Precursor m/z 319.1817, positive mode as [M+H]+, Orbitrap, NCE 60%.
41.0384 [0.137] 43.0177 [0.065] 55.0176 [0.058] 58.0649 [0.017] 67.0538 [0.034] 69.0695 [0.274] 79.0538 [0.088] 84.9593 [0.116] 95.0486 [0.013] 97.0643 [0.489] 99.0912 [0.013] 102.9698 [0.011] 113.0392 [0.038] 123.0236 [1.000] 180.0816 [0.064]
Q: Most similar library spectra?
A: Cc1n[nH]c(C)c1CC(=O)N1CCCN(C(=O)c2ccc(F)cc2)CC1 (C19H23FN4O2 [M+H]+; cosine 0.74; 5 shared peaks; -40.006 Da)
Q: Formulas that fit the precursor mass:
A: C9H25F2N6O2P (-0.1 ppm), C18H23FN2O2 (+0.2 ppm), C13H24ClFN6 (+2.9 ppm); 14 CHNOPSFCl formulas within 5 ppm
Q: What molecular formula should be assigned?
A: C18H23FN2O2
Q: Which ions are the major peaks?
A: 123.0236 C7H4FO+; 97.0643 C6H9O+; 69.0695 C5H9+
Q: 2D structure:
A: CC1(C)CC1C(=O)N1CCCN(C(=O)c2ccc(F)cc2)CC1
